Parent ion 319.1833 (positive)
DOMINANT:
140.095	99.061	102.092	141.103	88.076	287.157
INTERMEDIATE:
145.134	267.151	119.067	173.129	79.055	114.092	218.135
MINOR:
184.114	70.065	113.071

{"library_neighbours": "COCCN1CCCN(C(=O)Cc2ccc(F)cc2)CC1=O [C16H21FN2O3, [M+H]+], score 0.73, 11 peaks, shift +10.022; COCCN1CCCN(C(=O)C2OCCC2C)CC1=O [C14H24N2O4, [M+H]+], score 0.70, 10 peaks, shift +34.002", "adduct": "[M+H]+", "candidate_formulas": "C16H28FO3P (0.0 ppm), C15H24F2N2O3 (+1.6 ppm), C10H25ClF2N6O (+4.3 ppm), C23H23F (-7.4 ppm), C21H22N2O (+8.8 ppm); 27 CHNOPSFCl formulas within 10 ppm", "formula": "C15H24F2N2O3", "smiles": "C1CN(CCOC)C(=O)CN(C(=O)C2CCC(F)(F)CC2)C1", "instrument": "Bruker timsTOF Pro 2", "collision_energy": "40 eV", "ccs": "173.3"}
